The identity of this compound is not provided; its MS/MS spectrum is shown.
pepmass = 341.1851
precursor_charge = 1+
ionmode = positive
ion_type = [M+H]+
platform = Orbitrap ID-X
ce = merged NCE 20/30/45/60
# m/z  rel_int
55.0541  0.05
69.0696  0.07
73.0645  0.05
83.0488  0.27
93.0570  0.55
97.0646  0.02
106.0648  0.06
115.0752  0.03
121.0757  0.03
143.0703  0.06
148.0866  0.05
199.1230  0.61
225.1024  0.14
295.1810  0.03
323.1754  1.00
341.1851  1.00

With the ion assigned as [M+H]+, the free molecule has mass 341.1851 - 1.0073 = 340.1778.
Mass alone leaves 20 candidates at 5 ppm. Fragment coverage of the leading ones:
C10H22F2N8O3 -1.4 ppm, 95%
C13H21FN8O2 +2.0 ppm, 97%
C20H24N2O3 -2.6 ppm, 98%
C11H26FN6O3P -2.9 ppm, 95%
C20H24N2O3 explains m/z 143.0703 as C7H11O3+, a fragment for which C13H21FN8O2 has no subformula.
Top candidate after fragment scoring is C20H24N2O3 at -2.6 ppm with RDBE 10.
Fragment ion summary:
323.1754 C20H23N2O2+, loss of water (H2O)
225.1024 C14H13N2O+, loss of C6H12O2
199.1230 C13H15N2+, loss of C7H10O3
106.0648 C7H8N+, loss of C13H17NO3
93.0570 C6H7N+, loss of C14H18NO3
83.0488 C5H7O+, loss of C15H18N2O2
69.0696 C5H9+, loss of C15H16N2O3
For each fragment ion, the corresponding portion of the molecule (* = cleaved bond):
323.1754 *C(=O)CC(C)(C)CC(=O)Nc1cccc(CCc2ccncc2)c1
225.1024 *C(=O)Nc1cccc(CCc2ccncc2)c1
199.1230 *Nc1cccc(CCc2ccncc2)c1
106.0648 *CCc1ccncc1
Identity: 3,3-dimethyl-5-oxo-5-{3-[2-(4-pyridinyl)ethyl]anilino}pentanoic acid, C20H24N2O3, structure CC(C)(CC(=O)O)CC(=O)Nc1cccc(CCc2ccncc2)c1.
